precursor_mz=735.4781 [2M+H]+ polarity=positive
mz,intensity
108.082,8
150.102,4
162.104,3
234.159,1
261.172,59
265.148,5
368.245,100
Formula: C21H29N5O
Fragments: 368.245 C21H30N5O+, 261.172 C14H21N4O+, 108.082 C7H10N+
Rdbe: 10
Smiles: Cc1cncc(CN2CC(CNC(=O)C3(C)CC3)C(c3cncn3C)C2)c1
Instrument: Bruker timsTOF Pro 2
Collision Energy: 60 eV
